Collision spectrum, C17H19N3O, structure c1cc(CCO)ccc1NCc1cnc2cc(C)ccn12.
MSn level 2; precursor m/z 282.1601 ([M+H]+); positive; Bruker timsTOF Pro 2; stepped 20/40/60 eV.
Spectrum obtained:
282.161 999 C17H20N3O+
150.092 47 C9H12NO+
146.084 773 C9H10N2+
145.077 987 C9H9N2+
133.077 370 C8H9N2+
132.068 24 C8H8N2+
131.061 20 C8H7N2+
119.072 60 C8H9N+
93.057 109 C6H7N+
92.050 127 C6H6N+
CCS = 169.2
